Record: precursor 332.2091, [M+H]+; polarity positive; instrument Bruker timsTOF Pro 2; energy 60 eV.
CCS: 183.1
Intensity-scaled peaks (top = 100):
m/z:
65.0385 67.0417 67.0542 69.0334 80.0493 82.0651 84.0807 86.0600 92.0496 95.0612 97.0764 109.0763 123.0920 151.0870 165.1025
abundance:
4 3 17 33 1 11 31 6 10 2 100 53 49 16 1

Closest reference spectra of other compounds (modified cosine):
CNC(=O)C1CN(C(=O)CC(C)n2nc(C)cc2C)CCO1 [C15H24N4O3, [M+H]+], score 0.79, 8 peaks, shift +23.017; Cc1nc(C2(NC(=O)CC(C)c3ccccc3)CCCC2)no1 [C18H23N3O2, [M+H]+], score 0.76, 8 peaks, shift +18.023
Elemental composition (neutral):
C17H25N5O2
Assigned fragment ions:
151.0870 C8H11N2O+; 123.0920 C7H11N2+; 109.0763 C6H9N2+; 97.0764 C5H9N2+; 84.0807 C5H10N+; 82.0651 C5H8N+; 69.0334 C4H5O+; 67.0542 C5H7+
Functional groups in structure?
amide; pyrazole
Report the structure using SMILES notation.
C(C)(CC(=O)NC1(c2noc(C)n2)CCCC1)n1nc(C)cc1C
